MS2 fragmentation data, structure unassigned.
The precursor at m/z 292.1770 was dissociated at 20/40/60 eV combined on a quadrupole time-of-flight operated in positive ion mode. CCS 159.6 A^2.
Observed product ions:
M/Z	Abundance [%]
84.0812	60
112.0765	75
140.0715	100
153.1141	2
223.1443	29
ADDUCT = [M+H]+
FORMULA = C14H21N5O2
GROUPS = amide; lactam; pyrrolidine
NAME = 1-{2-oxo-2-[(2S)-2-[(1H-1,2,3-triazol-1-yl)methyl]pyrrolidin-1-yl]ethyl}piperidin-2-one
SMILES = O=C1CCCCN1CC(=O)N1CCCC1Cn1ccnn1
